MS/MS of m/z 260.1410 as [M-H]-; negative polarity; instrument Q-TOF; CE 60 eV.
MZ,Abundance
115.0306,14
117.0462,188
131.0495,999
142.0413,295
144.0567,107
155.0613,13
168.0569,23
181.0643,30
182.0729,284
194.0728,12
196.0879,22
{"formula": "C14H19N3O2", "fragments": "182.0729 C11H8N3-, 144.0567 C8H6N3-, 117.0462 C7H5N2-", "smiles": "C1(CNc2nc3ccccc3[nH]2)(OC)CCOCC1"}
